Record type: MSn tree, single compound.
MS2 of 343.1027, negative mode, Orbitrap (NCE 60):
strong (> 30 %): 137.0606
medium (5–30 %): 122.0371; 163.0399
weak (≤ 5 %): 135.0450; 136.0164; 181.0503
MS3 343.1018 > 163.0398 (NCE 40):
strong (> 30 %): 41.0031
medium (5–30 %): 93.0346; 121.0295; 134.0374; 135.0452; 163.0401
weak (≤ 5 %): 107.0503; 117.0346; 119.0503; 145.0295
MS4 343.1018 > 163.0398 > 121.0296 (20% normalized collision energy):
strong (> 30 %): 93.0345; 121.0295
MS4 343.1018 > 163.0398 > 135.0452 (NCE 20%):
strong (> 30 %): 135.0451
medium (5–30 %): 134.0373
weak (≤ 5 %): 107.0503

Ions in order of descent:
C15H19O9- -(C6H12O6)-> C9H7O3- -(C2H2O)-> C7H5O2-
C15H19O9- -(C6H12O6)-> C9H7O3- -(CO)-> C8H7O2-
Adduct	[M-H]-
Formula	C15H20O9
Smiles	c1(CCC(=O)O)cccc(O)c1OC1OC(CO)C(O)C(O)C1O
